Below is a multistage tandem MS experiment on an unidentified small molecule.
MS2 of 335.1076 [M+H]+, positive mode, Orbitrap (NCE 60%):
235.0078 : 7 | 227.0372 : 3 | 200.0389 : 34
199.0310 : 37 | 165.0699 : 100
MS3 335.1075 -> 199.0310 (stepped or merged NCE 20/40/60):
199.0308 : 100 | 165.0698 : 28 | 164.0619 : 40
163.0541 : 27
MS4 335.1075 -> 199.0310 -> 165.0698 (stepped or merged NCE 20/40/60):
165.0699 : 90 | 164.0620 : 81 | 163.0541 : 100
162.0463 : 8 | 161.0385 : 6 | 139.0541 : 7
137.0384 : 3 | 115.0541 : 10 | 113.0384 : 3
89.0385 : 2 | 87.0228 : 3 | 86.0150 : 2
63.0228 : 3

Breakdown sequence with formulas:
C18H21Cl2N2+ -(C5H13ClN2)-> C13H8Cl+
FORMULA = C18H20Cl2N2
SMILES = C1CN(C(c2cccc(Cl)c2)c2ccccc2Cl)CCN1C
